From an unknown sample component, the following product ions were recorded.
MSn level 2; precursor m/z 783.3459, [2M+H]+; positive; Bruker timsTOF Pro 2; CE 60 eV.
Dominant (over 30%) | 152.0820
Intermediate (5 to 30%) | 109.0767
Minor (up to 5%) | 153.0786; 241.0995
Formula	C18H25N5O3S
Smiles	CCn1ccnc1CNC(=O)N1CCc2c(cccc2S(=O)(=O)N(C)C)C1
